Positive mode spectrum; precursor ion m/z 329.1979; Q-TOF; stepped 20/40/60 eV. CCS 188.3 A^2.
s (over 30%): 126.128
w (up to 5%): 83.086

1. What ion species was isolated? [M+H]+
2. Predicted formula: C18H24N4O2
3. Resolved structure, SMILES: CC(=O)Nc1ccc(-c2noc(C(C)N3C(C)CCC3C)n2)cc1
